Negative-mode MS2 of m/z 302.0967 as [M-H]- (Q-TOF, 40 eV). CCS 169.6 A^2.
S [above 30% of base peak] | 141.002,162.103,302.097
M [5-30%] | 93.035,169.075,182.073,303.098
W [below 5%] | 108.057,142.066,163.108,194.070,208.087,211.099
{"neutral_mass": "303.1041", "precursor_ion": "C15H16N3O2S-", "fragments": "162.103 C9H12N3-; 141.002 C6H5O2S-; 108.057 C5H6N3-", "formula": "C15H17N3O2S", "rdbe": "9", "groups": "aniline nitrogen, sulfonamide, benzene ring, pyridine, pyrrolidine", "name": "N-[2-(pyrrolidin-1-yl)pyridin-3-yl]benzenesulfonamide", "smiles": "O=S(=O)(Nc1cccnc1N1CCCC1)c1ccccc1"}
